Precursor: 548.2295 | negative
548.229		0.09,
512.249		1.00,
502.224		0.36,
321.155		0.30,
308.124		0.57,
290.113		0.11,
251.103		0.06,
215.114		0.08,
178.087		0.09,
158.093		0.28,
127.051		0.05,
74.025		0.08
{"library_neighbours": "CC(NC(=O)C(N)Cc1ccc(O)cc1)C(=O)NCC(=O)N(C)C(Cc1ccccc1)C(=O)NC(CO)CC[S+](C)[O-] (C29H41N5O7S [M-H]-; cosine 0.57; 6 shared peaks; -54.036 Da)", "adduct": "[M+Cl]-", "formula": "C26H35N5O6", "precursor_ion": "C26H35ClN5O6-", "fragments": "215.114 C8H15N4O3-; 158.093 C6H12N3O2-; 127.051 C5H7N2O2-", "name": "DAMGO", "smiles": "CC(NC(=O)C(N)Cc1ccc(O)cc1)C(=O)NCC(=O)N(C)C(Cc1ccccc1)C(=O)NCCO", "instrument": "Orbitrap ID-X", "collision_energy": "stepped or merged NCE 20/30/60"}
